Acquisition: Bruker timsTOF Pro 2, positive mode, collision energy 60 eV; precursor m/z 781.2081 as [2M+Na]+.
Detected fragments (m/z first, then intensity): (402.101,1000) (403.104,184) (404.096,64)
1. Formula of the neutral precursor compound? C18H19ClFN3O3
